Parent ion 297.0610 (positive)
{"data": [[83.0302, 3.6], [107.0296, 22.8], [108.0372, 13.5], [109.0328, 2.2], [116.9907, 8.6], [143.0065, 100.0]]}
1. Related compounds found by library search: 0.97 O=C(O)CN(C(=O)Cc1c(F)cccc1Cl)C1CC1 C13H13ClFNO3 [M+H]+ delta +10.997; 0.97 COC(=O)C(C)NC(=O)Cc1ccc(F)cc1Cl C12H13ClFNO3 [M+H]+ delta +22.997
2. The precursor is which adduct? [M+H]+
3. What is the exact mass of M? 296.0528
4. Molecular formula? C14H11ClF2N2O
5. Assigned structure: NC(=O)c1ccc(NCc2ccc(Cl)c(F)c2)cc1F
6. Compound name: 4-{[(4-chloro-3-fluorophenyl)methyl]amino}-2-fluorobenzamide
7. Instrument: Bruker timsTOF Pro 2
8. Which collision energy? 60 eV
9. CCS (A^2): 169.5
